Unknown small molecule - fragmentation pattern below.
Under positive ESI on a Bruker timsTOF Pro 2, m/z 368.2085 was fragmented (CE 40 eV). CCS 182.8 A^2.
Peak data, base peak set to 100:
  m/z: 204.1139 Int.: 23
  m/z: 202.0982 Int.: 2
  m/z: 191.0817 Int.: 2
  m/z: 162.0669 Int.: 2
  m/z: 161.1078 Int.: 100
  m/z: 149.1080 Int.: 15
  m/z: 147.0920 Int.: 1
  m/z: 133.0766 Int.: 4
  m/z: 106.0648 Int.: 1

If [M+H]+ is correct, the neutral compound is 368.2085 - 1.0073 = 367.2012 Da.
Candidates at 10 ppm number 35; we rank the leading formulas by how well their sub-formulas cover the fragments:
C20H25N5O2 +1.1 ppm, 100%
C15H26ClN9 +3.4 ppm, 100%
C18H24F3N5 +7.7 ppm, 100%
Equally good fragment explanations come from C20H25N5O2 and C15H26ClN9. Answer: C20H25N5O2, with +1.1 ppm error and RDBE 11.
Fragment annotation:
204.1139 C11H14N3O+, loss of C9H12N2O
161.1078 C10H13N2+, loss of C10H13N3O2
149.1080 C9H13N2+, loss of C11H13N3O2
133.0766 C8H9N2+, loss of C12H17N3O2
Observed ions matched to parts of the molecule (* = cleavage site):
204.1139 *C(=O)NCc1ccc(N2CCCC2)nc1
161.1078 *Cc1ccc(N2CCCC2)nc1
149.1080 *c1ccc(N2CCCC2)nc1
On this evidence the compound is 3-(pyridin-3-yloxy)-N-{[6-(pyrrolidin-1-yl)pyridin-3-yl]methyl}pyrrolidine-1-carboxamide (C20H25N5O2), SMILES c1(CNC(=O)N2CCC(Oc3cccnc3)C2)ccc(N2CCCC2)nc1.
